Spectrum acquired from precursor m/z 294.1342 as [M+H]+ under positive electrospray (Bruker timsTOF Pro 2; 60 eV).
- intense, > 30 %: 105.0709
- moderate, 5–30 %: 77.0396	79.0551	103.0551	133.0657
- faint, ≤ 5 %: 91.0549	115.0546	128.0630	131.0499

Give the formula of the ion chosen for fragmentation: C15H20NO5+
Which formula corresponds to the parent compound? C15H19NO5
Key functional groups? carboxylic acid; amide; methoxy; benzene ring
What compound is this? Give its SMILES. COCCC(NC(=O)C1CCOc2ccccc21)C(=O)O
Assigned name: 2-[(3,4-dihydro-2H-1-benzopyran-4-yl)formamido]-4-methoxybutanoic acid
